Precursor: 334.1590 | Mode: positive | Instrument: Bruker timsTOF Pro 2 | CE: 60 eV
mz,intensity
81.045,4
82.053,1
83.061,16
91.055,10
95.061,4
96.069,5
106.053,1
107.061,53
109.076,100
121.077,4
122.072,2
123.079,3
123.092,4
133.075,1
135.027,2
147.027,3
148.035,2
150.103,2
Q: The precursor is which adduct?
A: [M+H]+
Q: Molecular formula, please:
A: C17H23N3O2S
Q: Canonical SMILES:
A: CC(C)c1ccccc1S(=O)(=O)N1CCC(c2nccn2C)C1
Q: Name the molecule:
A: 1-methyl-2-{1-[2-(propan-2-yl)benzenesulfonyl]pyrrolidin-3-yl}-1H-imidazole
